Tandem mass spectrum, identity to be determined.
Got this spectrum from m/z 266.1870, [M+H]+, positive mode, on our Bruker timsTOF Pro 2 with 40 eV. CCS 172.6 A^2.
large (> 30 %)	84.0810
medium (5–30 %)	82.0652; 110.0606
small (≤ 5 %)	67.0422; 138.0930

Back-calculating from [M+H]+, 266.1870 - 1.0073 yields a neutral mass of 265.1797 Da.
Elemental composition C14H23N3O2 (+2.6 ppm, RDBE 5), picked from 7 formulas within 10 ppm.
Breaking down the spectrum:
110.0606 C6H8NO+, loss of C8H16N2O
84.0810 C5H10N+, loss of C9H14N2O2; tetrahydropyridinium (piperidine type)
82.0652 C5H8N+, loss of C9H16N2O2
We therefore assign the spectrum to CCc1noc(CC)c1CNC(=O)C1CCCCN1, a compound of formula C14H23N3O2.
